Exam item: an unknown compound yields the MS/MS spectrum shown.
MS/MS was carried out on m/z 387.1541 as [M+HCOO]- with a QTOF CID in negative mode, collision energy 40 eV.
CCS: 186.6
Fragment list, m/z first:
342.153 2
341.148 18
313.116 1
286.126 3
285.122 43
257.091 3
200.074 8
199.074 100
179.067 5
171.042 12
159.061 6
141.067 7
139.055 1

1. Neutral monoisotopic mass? 342.1555
2. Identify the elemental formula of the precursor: C18H22F3N2O4-
3. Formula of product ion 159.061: C11H8F-
4. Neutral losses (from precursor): CH2O2 (formic acid from the adduct) to 341.148
5. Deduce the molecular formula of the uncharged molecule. C17H21F3N2O2
6. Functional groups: amide, benzene ring, trifluoromethyl
7. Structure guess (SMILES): CCC(=O)NCC(=O)NCC1(c2cccc(C(F)(F)F)c2)CCC1
